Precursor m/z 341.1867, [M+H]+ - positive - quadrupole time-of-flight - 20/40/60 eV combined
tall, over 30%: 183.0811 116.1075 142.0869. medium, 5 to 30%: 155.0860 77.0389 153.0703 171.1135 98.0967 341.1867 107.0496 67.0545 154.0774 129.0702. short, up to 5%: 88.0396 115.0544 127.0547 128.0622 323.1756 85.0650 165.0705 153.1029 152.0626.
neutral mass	340.1787
fragments	183.0811 C13H11O+; 171.1135 C8H15N2O2+; 155.0860 C12H11+; 153.0703 C12H9+; 142.0869 C7H12NO2+; 116.1075 C6H14NO+; 98.0967 C6H12N+; 77.0389 C6H5+
diagnostic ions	107.0496 = hydroxybenzyl, 77.0389 = phenyl
formula	C20H24N2O3
rdbe	10
smiles	CN(CC1CC(O)C1)C(=O)NCc1ccc(Oc2ccccc2)cc1
